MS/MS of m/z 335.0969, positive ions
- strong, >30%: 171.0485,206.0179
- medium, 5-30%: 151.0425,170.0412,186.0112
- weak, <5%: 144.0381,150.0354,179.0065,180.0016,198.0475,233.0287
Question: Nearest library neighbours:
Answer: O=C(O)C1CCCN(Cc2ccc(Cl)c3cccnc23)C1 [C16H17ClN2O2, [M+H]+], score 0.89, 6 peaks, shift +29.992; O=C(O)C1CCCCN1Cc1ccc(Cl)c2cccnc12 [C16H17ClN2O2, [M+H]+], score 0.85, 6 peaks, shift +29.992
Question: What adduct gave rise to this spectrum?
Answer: [M+H]+
Question: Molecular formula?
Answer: C17H16ClFN2O2
Question: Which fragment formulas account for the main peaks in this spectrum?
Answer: 206.0179 C11H6ClFN+; 171.0485 C11H6FN+; 170.0412 C11H5FN+
Question: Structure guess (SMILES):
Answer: c1(C(=O)NC2CCOCC2)ccc(-c2c(F)cccc2Cl)cn1
Question: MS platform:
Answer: Bruker timsTOF Pro 2
Question: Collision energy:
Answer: 60 eV
